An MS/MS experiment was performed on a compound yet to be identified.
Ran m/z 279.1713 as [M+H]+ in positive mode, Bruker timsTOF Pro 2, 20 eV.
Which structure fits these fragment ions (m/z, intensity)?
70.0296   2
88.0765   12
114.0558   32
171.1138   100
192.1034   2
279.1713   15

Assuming [M+H]+, what neutral mass results? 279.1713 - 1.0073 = 278.1640 Da.
The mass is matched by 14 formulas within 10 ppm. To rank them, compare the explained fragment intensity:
C12H23FN2O4 -0.6 ppm, 100%
C15H22N2O3 +3.5 ppm, 100%
C9H23N6O2P +7.2 ppm, 100%
Rather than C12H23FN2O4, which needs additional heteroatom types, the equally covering C15H22N2O3 is selected (+3.5 ppm, RDBE 6).
Annotated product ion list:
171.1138 C8H15N2O2+, loss of C7H8O
114.0558 C5H8NO2+, loss of C10H15NO
88.0765 C4H10NO+, loss of C11H13NO2
Bond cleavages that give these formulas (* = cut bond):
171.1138 *CC(C)NC(=O)N1CCOCC1
114.0558 *C(=O)N1CCOCC1
88.0765 *N1CCOCC1
ID: c1(C)cccc(OCC(C)NC(=O)N2CCOCC2)c1  FORMULA: C15H22N2O3
